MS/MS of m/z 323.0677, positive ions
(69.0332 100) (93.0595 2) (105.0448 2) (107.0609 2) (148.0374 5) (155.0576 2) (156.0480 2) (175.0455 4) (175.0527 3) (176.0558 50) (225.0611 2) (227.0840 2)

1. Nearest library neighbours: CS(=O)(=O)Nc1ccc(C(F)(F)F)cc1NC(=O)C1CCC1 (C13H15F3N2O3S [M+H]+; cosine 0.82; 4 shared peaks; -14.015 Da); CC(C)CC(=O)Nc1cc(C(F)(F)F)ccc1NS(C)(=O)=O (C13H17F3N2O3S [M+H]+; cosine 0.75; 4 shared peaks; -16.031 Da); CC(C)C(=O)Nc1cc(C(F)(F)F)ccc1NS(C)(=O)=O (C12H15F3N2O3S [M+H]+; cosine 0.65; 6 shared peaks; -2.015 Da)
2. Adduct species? [M+H]+
3. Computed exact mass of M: 322.0599
4. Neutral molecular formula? C12H13F3N2O3S
5. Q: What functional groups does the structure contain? amide; aniline nitrogen; sulfonamide; benzene ring; trifluoromethyl
6. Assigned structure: c1c(C(F)(F)F)ccc(NS(C)(=O)=O)c1NC(=O)C1CC1
7. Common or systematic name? N-[2-methanesulfonamido-5-(trifluoromethyl)phenyl]cyclopropanecarboxamide
8. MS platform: Bruker timsTOF Pro 2
9. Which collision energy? 60 eV
10. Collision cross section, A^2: 166.6
